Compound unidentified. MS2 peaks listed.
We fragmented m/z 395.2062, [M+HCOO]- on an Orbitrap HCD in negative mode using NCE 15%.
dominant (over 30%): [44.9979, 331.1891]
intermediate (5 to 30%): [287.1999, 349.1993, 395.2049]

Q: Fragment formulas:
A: 349.1993 C20H29O5-, 331.1891 C20H27O4-, 287.1999 C19H27O2-, 44.9979 CHO2-
Q: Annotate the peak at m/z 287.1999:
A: C19H27O2-
Q: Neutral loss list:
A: CH2O2 (formic acid from the adduct) to 349.1993
Q: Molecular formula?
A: C20H30O5
Q: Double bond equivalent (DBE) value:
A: 6
Q: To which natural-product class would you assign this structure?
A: Terpenoids > Diterpenoids > Labdane diterpenoids
Q: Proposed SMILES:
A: C=C1CCC2C(C)(CO)C(O)CCC2(C)C1CC=C1C(=O)OCC1O
Q: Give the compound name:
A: Andropanolide
